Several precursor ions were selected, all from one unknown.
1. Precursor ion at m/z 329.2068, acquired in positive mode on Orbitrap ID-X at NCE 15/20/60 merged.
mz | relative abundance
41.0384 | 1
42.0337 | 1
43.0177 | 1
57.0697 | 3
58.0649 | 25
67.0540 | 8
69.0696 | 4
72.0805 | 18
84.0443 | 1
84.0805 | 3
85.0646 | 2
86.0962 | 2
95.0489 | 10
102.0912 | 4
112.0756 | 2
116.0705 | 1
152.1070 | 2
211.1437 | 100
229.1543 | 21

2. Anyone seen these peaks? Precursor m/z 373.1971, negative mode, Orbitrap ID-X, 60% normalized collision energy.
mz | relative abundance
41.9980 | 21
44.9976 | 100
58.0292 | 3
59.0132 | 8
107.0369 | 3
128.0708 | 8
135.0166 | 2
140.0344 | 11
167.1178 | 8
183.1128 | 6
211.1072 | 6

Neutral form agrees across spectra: 328.1995 from 329.2068 as [M+H]+, 328.1989 from 373.1971 as [M+HCOO]-.
What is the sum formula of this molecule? C16H28N2O5. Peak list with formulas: from the [M+HCOO]- precursor, 167.1178 C9H15N2O-; 140.0344 C6H6NO3-; 59.0132 C2H3O2-; 44.9976 CHO2-; 41.9980 CNO-. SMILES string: CCCC(NC(=O)OC(C)(C)C)C(OC(C)=O)C(=O)NC1CC1.
